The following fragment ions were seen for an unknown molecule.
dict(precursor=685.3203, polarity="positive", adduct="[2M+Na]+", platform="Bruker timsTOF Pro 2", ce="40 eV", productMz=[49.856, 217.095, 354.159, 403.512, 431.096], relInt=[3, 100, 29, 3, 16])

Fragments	217.095 C10H14N2NaO2+
Formula	C16H21N5O3
Groups	amide; urea; pyrrolidine; furan; pyrazole
Smiles	Cc1cc(NC(=O)N2CCCC2C(=O)NCc2ccco2)n(C)n1
